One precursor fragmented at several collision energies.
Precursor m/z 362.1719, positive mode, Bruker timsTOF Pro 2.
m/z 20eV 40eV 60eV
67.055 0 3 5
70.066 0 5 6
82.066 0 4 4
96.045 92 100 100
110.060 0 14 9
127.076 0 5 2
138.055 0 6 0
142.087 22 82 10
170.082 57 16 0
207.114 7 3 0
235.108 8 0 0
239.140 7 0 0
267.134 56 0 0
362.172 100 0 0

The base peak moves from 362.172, C18H24N3O5+, at the lowest energy to 96.045, C5H6NO+, at the highest.
{"adduct": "[M+H]+", "formula": "C18H23N3O5", "smiles": "COC(=O)C1CCN(C(=O)C(=O)N2CCC(Oc3ccncc3)C2)CC1"}
